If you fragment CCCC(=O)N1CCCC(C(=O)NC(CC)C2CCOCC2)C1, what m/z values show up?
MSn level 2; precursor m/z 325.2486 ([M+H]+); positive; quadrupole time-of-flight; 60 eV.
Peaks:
strong (>30%): 84.081 112.076
medium (5-30%): 111.092
weak (<5%): 109.102 100.076 82.066 127.112 181.134 94.066 83.086
